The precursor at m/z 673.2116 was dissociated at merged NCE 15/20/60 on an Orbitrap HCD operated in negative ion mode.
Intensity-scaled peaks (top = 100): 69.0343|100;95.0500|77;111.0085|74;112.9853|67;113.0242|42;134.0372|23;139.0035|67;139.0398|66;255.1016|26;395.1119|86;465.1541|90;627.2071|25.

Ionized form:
[M+HCOO]-
Molecule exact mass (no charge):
628.2156
What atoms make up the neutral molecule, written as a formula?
C32H36O13
Determine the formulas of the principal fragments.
465.1541 C26H25O8-, 395.1119 C22H19O7-, 69.0343 C4H5O-
What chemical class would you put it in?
Phenylpropanoids and polyketides / Macrolides and analogues
Biosynthetic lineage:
Terpenoids; Monoterpenoids
Putative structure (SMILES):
CC=C1C(OC2OC(CO)C(O)C(O)C2O)OC=C2C(=O)OCCc3ccc(O)c(c3)Oc3ccc(cc3)CCOC(=O)CC21
